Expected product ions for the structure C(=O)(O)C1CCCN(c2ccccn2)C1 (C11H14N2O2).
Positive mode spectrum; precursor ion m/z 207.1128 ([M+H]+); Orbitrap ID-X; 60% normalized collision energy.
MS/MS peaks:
133.076 100 C8H9N2+, 96.044 87 C5H6NO+, 107.060 66 C6H7N2+, 121.076 60 C7H9N2+, 161.107 55 C10H13N2+, 67.054 26 C5H7+, 119.060 23 C7H7N2+, 78.034 10 C5H4N+, 94.065 10 C6H8N+, 95.060 9 C5H7N2+, 132.068 9 C8H8N2+, 134.060 8
